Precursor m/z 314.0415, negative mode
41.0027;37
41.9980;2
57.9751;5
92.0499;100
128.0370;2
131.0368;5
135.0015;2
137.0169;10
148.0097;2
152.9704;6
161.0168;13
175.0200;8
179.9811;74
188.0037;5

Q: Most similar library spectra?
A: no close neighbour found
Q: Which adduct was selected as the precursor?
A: [M-H]-
Q: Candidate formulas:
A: C11H13ClF3NO4 (+0.8 ppm), C8H10FN9S2 (+1.0 ppm), C8H14ClF4NO5 (-2.8 ppm), C15H13N3OS2 (-3.9 ppm); 35 CHNOPSFCl formulas within 5 ppm
Q: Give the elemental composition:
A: C15H13N3OS2
Q: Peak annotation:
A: 179.9811 C7H4N2S2-, 92.0499 C6H6N-, 41.0027 C2HO-
Q: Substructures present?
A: amide; thioether; benzene ring
Q: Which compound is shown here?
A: 2-[(2,1,3-benzothiadiazol-5-ylmethyl)sulfanyl]-N-phenylacetamide
Q: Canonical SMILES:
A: O=C(CSCc1ccc2nsnc2c1)Nc1ccccc1
Q: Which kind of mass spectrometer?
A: Orbitrap ID-X
Q: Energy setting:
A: NCE 60%
